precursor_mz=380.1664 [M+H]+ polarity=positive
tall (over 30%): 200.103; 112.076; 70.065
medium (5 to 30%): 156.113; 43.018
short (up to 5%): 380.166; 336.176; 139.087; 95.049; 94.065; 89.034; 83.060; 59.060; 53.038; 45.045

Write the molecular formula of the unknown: C14H25N3O9
Note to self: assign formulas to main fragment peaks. 200.103 C8H14N3O3+, 112.076 C6H10NO+, 70.065 C4H8N+
Class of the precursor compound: Carbohydrates and carbohydrate conjugates
SMILES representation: CC1OC(OC2C(O)C(O)C(O)C(O)C2O)C(N)CC1N=C(N)C(=O)O
Putative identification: Kasuminl
Reference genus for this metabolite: Streptomyces
Instrument: Orbitrap ID-X
Which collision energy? NCE 15/20/60 merged
